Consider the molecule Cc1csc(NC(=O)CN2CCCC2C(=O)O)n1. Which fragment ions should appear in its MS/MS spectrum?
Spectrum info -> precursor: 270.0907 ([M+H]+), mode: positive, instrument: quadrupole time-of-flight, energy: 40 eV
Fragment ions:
70.065|29 [C4H8N+]
82.065|3 [C5H8N+]
100.076|100 [C5H10NO+]
110.060|8 [C6H8NO+]
115.033|13 [C4H7N2S+]
128.071|61 [C6H10NO2+]
Collision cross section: 157.0
